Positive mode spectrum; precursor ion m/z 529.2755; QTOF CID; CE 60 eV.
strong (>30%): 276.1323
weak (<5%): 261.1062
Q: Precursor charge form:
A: [2M+Na]+
Q: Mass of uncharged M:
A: 253.1426
Q: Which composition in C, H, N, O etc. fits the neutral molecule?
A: C12H19N3O3
Q: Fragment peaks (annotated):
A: 276.1323 C12H19N3NaO3+
Q: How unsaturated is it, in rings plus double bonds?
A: 5
